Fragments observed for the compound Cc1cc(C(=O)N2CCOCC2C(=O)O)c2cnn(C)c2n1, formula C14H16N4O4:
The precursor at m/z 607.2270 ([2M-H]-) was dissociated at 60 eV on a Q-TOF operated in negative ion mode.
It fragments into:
mz: 191.060 | int: 2.9; mz: 190.063 | int: 60.7; mz: 147.071 | int: 2.2; mz: 146.073 | int: 100.0 | annotation: C8H8N3-
Collision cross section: 232.2
